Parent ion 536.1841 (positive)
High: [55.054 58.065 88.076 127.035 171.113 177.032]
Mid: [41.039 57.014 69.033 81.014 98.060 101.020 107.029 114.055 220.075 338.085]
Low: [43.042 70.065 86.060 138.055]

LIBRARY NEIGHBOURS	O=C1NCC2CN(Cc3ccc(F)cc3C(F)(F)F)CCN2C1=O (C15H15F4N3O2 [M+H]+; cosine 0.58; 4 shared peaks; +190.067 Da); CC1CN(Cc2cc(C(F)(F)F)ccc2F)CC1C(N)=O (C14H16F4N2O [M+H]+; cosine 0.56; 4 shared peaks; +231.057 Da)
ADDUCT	[M+H]+
CANDIDATE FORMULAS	C25H27F2N3O8 (+0.4 ppm), C23H29F4N3O5S (+0.8 ppm), C22H40Cl2FNO4S2 (+1.6 ppm), C24H31ClN5O5P (+3.2 ppm), C16H26F5N9O4S (+3.7 ppm); 222 CHNOPSFCl formulas within 5 ppm
FORMULA	C23H29F4N3O5S
FRAGMENTS	177.032 C8H5F4+, 171.113 C8H15N2O2+, 88.076 C4H10NO+, 58.065 C3H8N+, 55.054 C4H7+
SMILES	CCC(NC(=O)C(CS(=O)(=O)CC1CC1)NC(c1ccc(F)cc1)C(F)(F)F)C(=O)C(=O)NC1CC1
INSTRUMENT	Orbitrap ID-X, MSn scans merged into one pseudo-MS2
COLLISION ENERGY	NCE 20/30/40/60 merged
